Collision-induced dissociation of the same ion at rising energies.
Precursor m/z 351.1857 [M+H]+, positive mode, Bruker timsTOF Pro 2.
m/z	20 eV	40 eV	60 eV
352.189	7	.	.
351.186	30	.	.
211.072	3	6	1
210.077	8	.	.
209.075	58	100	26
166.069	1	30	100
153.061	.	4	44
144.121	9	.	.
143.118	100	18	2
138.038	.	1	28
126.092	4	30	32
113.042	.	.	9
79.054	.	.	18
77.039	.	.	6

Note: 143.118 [C7H15N2O+] is the top peak at low CE, replaced by 166.069 [C9H12NS+] once the energy is high.
formula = C17H26N4O2S
smiles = NC(=O)CC1CCCN(C(=O)NCCc2nc3c(s2)CCCC3)C1
